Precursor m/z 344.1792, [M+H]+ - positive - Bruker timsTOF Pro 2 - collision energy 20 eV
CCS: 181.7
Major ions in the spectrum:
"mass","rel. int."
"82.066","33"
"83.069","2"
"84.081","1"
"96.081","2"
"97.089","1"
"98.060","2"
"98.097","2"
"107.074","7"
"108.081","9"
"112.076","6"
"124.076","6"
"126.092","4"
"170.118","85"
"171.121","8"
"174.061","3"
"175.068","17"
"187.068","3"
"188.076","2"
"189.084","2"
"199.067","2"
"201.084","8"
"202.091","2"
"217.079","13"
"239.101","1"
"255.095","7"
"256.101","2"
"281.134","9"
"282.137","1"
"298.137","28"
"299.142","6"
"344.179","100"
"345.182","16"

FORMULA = C16H23F2N3O3
FRAGMENTS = 298.137 C14H18F2N3O2+; 217.079 C9H11F2N2O2+; 175.068 C7H9F2N2O+; 170.118 C9H16NO2+; 82.066 C5H8N+
NEUTRAL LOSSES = C2H6O (ethanol) to 298.137
SMILES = CCON1CCC(CC(=O)Nc2cccc(OCC(F)F)n2)CC1
